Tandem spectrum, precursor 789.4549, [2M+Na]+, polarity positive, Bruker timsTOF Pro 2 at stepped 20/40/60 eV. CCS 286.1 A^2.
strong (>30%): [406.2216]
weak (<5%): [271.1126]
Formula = C21H29N5O2
Fragments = 406.2216 C21H29N5NaO2+
